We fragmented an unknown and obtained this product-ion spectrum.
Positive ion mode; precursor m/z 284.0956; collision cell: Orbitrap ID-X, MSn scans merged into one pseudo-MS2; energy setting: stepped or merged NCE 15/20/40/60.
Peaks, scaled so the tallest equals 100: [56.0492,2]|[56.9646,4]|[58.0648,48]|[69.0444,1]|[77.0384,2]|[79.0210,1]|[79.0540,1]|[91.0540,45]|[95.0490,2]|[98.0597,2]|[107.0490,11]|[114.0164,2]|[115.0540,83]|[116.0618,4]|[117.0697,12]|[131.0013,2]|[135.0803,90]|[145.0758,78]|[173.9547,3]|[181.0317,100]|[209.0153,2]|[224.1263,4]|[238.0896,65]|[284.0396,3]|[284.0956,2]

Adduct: [M+H]+
Formula: C13H17NO4S
Smiles: CC(C(=O)O)N(C)S(=O)(=O)c1ccc2c(c1)CCC2
